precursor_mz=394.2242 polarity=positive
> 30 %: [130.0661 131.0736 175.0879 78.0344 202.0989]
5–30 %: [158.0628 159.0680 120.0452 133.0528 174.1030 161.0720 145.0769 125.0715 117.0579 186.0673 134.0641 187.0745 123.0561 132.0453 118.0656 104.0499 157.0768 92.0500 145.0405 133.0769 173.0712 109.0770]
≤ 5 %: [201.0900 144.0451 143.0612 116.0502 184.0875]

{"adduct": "[M+H]+", "formula": "C22H27N5O2", "fragments": "175.0879 C10H11N2O+, 131.0736 C9H9N+, 130.0661 C9H8N+", "smiles": "COc1cccc(N2CCN(Cc3c(C)nn(C)c3Oc3cccnc3)CC2)c1", "instrument": "Bruker timsTOF Pro 2", "collision_energy": "60 eV", "ccs": "197.3"}
